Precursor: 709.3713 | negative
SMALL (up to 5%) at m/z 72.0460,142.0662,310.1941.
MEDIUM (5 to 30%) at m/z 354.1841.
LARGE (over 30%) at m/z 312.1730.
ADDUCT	[2M-H]-
FORMULA	C20H25N3O3
PRECURSOR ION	C40H49N6O6-
GROUPS	carboxylic acid; amide; tertiary amine; benzene ring; pyridine
SMILES	c1ccc2cccc(CN3CCCC(N(CC(=O)O)C(C)=O)CC3)c2n1
INSTRUMENT	Bruker timsTOF Pro 2
COLLISION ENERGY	60 eV
CCS	255.5
